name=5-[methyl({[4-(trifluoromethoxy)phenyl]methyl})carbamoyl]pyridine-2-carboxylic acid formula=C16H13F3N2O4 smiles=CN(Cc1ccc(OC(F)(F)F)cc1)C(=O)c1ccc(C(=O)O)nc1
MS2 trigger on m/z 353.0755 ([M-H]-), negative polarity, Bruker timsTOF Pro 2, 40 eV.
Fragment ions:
idx	mass/charge	Abundance	ion
1	77.026	5
2	77.028	9
3	84.991	100	CF3O-
4	84.994	22
5	119.022	3
6	119.027	4
7	134.049	64
8	252.066	5	C15H10NO3-
